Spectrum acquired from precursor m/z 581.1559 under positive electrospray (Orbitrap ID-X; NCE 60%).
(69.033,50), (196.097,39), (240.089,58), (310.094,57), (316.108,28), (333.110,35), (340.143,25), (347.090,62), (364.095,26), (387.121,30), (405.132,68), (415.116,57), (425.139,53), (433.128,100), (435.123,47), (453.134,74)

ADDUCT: [M+H]+
NEUTRAL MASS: 580.1483
CANDIDATE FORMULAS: C23H26F2N8O4S2 (0.0 ppm), C23H26FN6O9P (+0.6 ppm), C25H29FN4O7S2 (+4.2 ppm); 424 CHNOPSFCl formulas within 5 ppm
FORMULA: C23H26FN6O9P
RDBE: 14
NAME: Fostamatinib
SMILES: COc1cc(Nc2ncc(F)c(Nc3ccc4c(n3)N(COP(=O)(O)O)C(=O)C(C)(C)O4)n2)cc(OC)c1OC
